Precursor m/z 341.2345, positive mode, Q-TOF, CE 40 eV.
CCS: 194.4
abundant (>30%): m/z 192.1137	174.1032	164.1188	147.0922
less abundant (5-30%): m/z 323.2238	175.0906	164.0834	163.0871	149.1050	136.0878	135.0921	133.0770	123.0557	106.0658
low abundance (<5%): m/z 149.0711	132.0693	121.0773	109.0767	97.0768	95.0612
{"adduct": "[M+H]+", "candidate_formulas": "C17H29FN4O2 (-0.7 ppm), C20H28N4O (+2.7 ppm), C14H30F2N4O3 (-4.0 ppm); 20 CHNOPSFCl formulas within 10 ppm", "formula": "C20H28N4O", "groups": "amide, secondary amine, benzene ring, piperidine, pyrazole", "smiles": "CCc1ccc(NC(=O)c2cn(C)nc2C2CCCNC2)cc1CC"}
